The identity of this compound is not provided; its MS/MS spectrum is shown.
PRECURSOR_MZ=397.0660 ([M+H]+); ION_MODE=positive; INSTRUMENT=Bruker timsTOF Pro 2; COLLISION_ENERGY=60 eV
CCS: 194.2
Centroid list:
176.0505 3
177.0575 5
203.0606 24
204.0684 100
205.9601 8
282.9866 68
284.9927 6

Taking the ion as [M+H]+, the neutral mass is 397.0660 - 1.0073 = 396.0587 Da.
Elemental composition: C19H17BrN4O, +0.4 ppm, RDBE 13.
Annotated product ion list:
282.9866 C14H8BrN2+, loss of C5H10N2O
205.9601 C9H5BrN+, loss of C10H13N3O
204.0684 C14H8N2+, loss of C5H10BrN2O
203.0606 C14H7N2+, loss of C5H11BrN2O
Substructures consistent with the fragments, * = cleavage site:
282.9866 *c1cc(-c2cccnc2)nc2c(Br)cccc12
205.9601 *c1cc(*)c2cccc(Br)c2n1
204.0684 *c1cc(-c2cccnc2)nc2c(*)cccc12
203.0606 *c1cc(-c2cccnc2)nc2c(*)cccc12
Conclusion: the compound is NC1CCN(C(=O)c2cc(-c3cccnc3)nc3c(Br)cccc23)C1, formula C19H17BrN4O.
